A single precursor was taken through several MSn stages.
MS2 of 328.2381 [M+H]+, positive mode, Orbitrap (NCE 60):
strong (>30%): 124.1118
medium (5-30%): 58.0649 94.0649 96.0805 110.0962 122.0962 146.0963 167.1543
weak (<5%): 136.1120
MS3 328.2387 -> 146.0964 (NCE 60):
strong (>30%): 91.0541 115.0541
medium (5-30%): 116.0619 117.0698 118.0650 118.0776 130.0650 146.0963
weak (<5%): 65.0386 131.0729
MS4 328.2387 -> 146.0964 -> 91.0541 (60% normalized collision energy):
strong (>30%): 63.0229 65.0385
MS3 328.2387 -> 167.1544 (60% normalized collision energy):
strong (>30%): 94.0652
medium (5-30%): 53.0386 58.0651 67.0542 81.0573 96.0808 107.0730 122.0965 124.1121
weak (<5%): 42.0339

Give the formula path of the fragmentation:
C20H30N3O+ -(C10H18N2O)-> C10H12N+ -(C3H5N)-> C7H7+
C20H30N3O+ -(C10H11NO)-> C10H19N2+
1. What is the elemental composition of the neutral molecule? C20H29N3O
2. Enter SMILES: CN1CCCC2(CCN(CC(=O)Nc3ccc4c(c3)CCC4)C2)C1
